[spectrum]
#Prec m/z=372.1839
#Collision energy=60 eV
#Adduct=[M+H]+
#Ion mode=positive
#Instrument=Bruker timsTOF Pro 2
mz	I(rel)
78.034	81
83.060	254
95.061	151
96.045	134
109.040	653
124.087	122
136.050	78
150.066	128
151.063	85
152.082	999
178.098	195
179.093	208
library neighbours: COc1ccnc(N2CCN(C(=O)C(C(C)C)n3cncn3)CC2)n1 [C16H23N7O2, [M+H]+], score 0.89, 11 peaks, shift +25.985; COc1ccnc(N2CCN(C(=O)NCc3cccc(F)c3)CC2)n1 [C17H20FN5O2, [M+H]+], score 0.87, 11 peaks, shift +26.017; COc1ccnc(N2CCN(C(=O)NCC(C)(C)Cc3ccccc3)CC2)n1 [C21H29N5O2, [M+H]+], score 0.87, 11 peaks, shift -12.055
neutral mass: 371.1758
candidate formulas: C19H22FN5O2 (+2.3 ppm), C15H30FNO6S (-3.1 ppm), C13H24F3N5O4 (-3.8 ppm), C15H31Cl2N3O3 (+6.4 ppm); 55 CHNOPSFCl formulas within 10 ppm
formula: C19H22FN5O2
precursor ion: C19H23FN5O2+
smiles: COc1ccnc(N2CCN(C(=O)NC3CC3c3cccc(F)c3)CC2)n1
name: N-[(1R,2S)-2-(3-fluorophenyl)cyclopropyl]-4-(4-methoxypyrimidin-2-yl)piperazine-1-carboxamide
